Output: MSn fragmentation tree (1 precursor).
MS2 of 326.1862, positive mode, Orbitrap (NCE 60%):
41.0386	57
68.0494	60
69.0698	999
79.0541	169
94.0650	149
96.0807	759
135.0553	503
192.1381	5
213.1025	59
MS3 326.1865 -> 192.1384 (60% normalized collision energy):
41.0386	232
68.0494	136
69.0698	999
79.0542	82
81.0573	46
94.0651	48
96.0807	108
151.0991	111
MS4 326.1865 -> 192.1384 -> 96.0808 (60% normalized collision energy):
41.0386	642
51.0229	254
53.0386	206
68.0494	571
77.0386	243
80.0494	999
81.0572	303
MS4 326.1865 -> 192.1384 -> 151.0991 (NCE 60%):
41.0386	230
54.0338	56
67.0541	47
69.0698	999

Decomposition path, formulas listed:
C19H24N3O2+ -(C7H6N2O)-> C12H18NO+ -(C6H8O)-> C6H10N+
C19H24N3O2+ -(C7H6N2O)-> C12H18NO+ -(C3H5)-> C9H13NO+
Question: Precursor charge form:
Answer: [M+H]+
Question: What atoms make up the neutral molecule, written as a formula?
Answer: C19H23N3O2
Question: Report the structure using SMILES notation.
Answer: O=C(C1CCCC1)N1CC2CCC2(Nc2nc3ccccc3o2)C1
